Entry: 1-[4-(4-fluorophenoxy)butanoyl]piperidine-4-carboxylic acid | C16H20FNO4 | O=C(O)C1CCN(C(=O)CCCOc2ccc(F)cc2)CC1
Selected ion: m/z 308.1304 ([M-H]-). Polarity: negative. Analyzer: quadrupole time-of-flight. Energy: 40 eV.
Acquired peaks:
small peaks (<5%)	91.0175
mid-size peaks (5-30%)	196.0985
big peaks (>30%)	111.0245; 128.0713
Ion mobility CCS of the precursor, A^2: 191.8
